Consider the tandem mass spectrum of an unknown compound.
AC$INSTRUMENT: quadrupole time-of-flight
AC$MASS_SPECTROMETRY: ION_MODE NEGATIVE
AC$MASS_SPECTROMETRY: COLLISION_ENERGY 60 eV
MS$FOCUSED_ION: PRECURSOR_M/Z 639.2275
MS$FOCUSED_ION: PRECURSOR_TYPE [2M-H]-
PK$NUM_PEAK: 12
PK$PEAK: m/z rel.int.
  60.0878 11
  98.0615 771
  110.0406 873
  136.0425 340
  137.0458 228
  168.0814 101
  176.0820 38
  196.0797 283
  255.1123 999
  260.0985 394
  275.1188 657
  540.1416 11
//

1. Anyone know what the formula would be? C16H17FN2O4
2. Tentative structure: CN(C(=O)C1(C(=O)O)CC1)C1CCN(c2ccccc2F)C1=O
3. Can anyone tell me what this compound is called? 1-{[1-(2-fluorophenyl)-2-oxopyrrolidin-3-yl](methyl)carbamoyl}cyclopropane-1-carboxylic acid
